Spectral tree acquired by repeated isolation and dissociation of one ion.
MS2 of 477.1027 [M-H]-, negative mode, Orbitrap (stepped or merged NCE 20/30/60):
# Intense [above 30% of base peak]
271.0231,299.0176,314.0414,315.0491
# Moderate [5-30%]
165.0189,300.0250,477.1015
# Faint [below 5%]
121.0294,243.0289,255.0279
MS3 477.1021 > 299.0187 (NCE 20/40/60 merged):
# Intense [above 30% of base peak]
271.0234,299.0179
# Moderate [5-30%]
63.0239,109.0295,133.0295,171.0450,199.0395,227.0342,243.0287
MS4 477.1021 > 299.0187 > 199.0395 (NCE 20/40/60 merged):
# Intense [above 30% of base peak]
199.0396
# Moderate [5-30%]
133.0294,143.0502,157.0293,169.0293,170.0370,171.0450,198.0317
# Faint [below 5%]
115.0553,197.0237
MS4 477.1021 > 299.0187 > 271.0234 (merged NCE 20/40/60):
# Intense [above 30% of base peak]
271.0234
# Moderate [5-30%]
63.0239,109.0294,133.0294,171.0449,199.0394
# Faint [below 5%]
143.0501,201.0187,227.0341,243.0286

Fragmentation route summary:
C22H21O12- -(C7H14O5)-> C15H7O7- -(CO)-> C14H7O6-
{"formula": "C22H22O12", "smiles": "COc1cc(O)c2c(=O)c(OC3OC(CO)C(O)C(O)C3O)c(-c3ccc(O)c(O)c3)oc2c1", "name": "Rhamnetin 3-O-"}
